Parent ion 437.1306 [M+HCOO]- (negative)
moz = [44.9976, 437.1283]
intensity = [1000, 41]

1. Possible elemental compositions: C20H25ClN2O2S (-0.3 ppm), C12H20F4N4O6 (+1.3 ppm), C14H20F3N6O2P (-3.4 ppm), C25H22ClFO (-4.9 ppm); 77 CHNOPSFCl formulas within 5 ppm
2. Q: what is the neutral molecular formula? C20H25ClN2O2S
3. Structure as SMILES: N(Cc1ccc(Cl)cc1)C(=O)NCC1(c2ccc(C(C)O)s2)CCCC1
4. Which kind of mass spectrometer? Orbitrap ID-X
5. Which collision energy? 15% (normalized)
